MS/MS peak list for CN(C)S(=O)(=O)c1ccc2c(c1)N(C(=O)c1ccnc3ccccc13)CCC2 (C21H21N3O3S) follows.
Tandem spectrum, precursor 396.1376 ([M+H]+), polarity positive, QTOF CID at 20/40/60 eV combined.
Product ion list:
tall (above 30% of base peak): 396.139 | medium (5-30%): 128.050 129.058 156.045 231.093 233.072 259.087 261.103 287.119 288.125 | short (below 5%): 232.092 258.084
